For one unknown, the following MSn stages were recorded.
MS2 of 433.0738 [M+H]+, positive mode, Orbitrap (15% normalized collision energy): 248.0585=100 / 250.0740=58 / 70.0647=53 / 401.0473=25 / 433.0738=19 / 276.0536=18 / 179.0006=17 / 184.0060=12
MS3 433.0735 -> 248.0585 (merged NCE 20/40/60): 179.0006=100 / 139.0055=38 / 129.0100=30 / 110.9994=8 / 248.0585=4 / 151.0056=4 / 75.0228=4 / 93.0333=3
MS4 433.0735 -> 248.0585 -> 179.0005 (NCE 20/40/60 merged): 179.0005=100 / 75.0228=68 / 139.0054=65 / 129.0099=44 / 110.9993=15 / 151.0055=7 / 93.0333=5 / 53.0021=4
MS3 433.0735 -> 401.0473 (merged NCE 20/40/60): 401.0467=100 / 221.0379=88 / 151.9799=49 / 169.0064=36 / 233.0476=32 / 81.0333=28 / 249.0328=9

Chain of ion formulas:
C19H18ClN4O4S+ -(C7H7NO3S)-> C12H11ClN3O+ -(C4H7N)-> C8H4ClN2O+
C19H18ClN4O4S+ -(CH4O)-> C18H14ClN4O3S+
{"formula": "C19H17ClN4O4S", "name": "METHYL 3-({2-[3-(3-CHLOROPHENYL)-1,2,4-OXADIAZOL-5-YL]PYRROLIDINE-1-CARBONYL}AMINO)THIOPHENE-2-CARBOXYLATE", "smiles": "COC(=O)c1sccc1NC(=O)N1CCCC1c1nc(-c2cccc(Cl)c2)no1"}
